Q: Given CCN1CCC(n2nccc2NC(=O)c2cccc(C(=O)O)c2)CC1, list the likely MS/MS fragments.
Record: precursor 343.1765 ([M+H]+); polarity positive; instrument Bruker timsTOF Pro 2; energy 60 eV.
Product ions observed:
strong (>30%): 112.1127 [C7H14N+] 84.0816 [C5H10N+]
medium (5-30%): 214.0623 [C11H8N3O2+] 149.0240 [C8H5O3+] 121.0291 [C7H5O2+] 110.0966 [C7H12N+] 82.0662 [C5H8N+]
weak (<5%): 97.0888 [C6H11N+] 69.0709 [C5H9+]
Ion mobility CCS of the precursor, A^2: 187.1
